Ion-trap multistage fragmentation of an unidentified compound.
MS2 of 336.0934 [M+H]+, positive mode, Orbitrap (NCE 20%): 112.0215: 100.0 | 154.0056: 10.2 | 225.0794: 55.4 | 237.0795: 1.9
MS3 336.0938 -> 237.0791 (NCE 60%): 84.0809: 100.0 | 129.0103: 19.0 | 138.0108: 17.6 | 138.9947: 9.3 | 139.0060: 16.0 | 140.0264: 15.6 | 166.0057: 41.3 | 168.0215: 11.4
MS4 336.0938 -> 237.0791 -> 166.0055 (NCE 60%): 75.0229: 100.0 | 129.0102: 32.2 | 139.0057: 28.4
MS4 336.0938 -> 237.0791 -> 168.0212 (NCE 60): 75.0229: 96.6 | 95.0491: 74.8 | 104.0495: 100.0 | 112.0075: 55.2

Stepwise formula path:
C16H19ClN3OS+ -(C4H5NS)-> C12H14ClN2O+ -(C4H9N)-> C8H5ClNO+
C16H19ClN3OS+ -(C4H5NS)-> C12H14ClN2O+ -(C4H7N)-> C8H7ClNO+
1. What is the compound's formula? C16H18ClN3OS
2. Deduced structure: Cc1ncc(CNc2ccc(Cl)cc2C(=O)N2CCCC2)s1
